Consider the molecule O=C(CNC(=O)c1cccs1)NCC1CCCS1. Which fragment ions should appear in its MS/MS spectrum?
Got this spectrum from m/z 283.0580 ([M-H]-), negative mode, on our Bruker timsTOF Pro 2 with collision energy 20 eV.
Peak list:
Low, 0-5%: 165.067 | Mid, 5-30%: 99.020 [C3H3N2O2-]	171.060 [C7H11N2OS-]	249.071 [C12H13N2O2S-] | High, 30-100%: 199.055 [C8H11N2O2S-]	283.059 [C12H15N2O2S2-]
